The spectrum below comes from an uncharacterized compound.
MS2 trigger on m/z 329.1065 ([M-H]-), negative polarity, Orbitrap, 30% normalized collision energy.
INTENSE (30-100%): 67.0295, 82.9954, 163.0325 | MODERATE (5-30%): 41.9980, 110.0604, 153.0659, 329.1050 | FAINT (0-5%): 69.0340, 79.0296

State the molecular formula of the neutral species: C16H18N4O2S. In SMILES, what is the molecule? c1(C)noc(C)c1CC(=O)NCC(c1cccs1)n1cccn1.
